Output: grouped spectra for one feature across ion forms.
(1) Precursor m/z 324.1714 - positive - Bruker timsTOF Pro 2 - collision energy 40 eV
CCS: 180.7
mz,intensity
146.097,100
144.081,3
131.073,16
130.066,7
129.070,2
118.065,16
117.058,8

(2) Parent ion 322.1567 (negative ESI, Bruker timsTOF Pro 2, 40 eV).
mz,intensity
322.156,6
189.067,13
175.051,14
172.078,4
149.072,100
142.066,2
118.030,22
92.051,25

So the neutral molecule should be 323.1641 from 324.1714 as [M+H]+, 323.1640 from 322.1567 as [M-H]-.
Q: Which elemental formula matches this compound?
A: C19H21N3O2
Q: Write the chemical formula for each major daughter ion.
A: from the [M+H]+ precursor, 146.097 C10H12N+; 131.073 C9H9N+; 130.066 C9H8N+; 118.065 C8H8N+; 117.058 C8H7N+
Q: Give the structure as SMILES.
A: CNC(=O)c1cccc(NC(=O)CN2c3ccccc3CC2C)c1
